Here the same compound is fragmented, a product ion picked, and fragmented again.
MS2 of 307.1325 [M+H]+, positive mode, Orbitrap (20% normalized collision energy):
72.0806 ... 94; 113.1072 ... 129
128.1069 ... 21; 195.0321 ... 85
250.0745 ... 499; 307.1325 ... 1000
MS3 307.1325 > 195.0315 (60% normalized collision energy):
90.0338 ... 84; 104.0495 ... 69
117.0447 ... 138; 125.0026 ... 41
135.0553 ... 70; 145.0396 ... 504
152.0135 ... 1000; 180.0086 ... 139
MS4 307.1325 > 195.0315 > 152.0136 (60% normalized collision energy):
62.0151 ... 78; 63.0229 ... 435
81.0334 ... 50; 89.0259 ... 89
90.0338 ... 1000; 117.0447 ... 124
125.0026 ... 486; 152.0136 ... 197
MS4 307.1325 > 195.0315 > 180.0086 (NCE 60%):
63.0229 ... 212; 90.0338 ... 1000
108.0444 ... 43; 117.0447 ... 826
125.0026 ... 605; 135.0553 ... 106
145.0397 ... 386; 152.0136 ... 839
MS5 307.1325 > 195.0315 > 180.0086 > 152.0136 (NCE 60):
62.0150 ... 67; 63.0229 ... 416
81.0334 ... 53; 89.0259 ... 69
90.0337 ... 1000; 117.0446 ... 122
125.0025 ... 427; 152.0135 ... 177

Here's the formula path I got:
C15H20ClN4O+ -(C6H12N2)-> C9H8ClN2O+ -(C2H3O)-> C7H5ClN2+
C15H20ClN4O+ -(C6H12N2)-> C9H8ClN2O+ -(CH3)-> C8H5ClN2O+ -(CO)-> C7H5ClN2+
FORMULA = C15H19ClN4O
SMILES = COc1cc2ncnc(N3CCCN(C)CC3)c2cc1Cl
